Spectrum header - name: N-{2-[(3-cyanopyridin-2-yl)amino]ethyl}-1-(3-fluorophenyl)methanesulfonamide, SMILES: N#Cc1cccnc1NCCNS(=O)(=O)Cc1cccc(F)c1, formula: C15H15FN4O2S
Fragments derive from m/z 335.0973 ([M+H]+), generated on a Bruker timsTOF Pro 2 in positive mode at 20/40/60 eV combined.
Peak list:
83.030[91] / 109.046[1000] C7H6F+ / 146.072[279] / 254.109[88] / 271.136[54] / 335.098[237] C15H16FN4O2S+
